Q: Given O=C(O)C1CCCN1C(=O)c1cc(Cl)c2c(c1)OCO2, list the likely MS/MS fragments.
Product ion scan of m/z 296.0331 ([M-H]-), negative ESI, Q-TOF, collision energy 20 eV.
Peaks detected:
124.9797	3 C6H2ClO-
154.9906	8 C7H4ClO2-
186.0560	25 C11H8NO2-
188.0708	5 C11H10NO2-
194.0011	8 C9H5ClNO2-
216.0666	6 C12H10NO3-
222.0324	100 C11H9ClNO2-
234.0334	3 C12H9ClNO2-
250.0287	6 C12H9ClNO3-
252.0432	18 C12H11ClNO3-
278.0234	3 C13H9ClNO4-
296.0330	98 C13H11ClNO5-
Ion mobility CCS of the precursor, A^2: 168.2
